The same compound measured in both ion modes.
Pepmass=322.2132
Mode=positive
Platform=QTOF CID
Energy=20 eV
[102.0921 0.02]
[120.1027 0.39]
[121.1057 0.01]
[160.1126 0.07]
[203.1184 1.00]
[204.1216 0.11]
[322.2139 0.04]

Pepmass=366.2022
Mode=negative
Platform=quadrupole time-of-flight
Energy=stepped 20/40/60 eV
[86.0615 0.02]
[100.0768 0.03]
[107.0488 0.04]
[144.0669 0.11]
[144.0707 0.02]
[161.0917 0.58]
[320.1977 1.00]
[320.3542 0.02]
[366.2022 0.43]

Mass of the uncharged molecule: 321.2059 from 322.2132 as [M+H]+; 321.2040 from 366.2022 as [M+HCOO]-.
{"formula": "C17H27N3O3", "fragments": "from the [M+HCOO]- precursor, 320.1977 C17H26N3O3-, 161.0917 C6H13N2O3-, 144.0669 C6H10NO3-", "smiles": "COCCC(CO)NC(=O)NCC1CCN(C)c2ccccc21"}
